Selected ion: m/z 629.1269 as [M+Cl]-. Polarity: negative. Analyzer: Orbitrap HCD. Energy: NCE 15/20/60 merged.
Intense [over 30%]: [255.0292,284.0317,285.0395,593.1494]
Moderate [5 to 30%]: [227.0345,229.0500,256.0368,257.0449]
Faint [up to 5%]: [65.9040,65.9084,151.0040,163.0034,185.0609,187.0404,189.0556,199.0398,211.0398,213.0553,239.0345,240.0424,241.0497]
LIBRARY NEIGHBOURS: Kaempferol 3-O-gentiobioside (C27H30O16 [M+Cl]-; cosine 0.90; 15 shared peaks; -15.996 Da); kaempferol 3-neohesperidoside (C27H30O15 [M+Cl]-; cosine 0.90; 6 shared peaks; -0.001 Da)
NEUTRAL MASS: 594.1585
FORMULA: C27H30O15
CLASS: Flavonoids / Flavonoid glycosides
SMILES: CC1OC(OCC2OC(Oc3c(-c4ccc(O)cc4)oc4cc(O)cc(O)c4c3=O)C(O)C(O)C2O)C(O)C(O)C1O
NAME: Nicotiflorin
REPORTED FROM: Ginkgo biloba, Camellia sinensis, Prunus avium, Morinda morindoides, among others
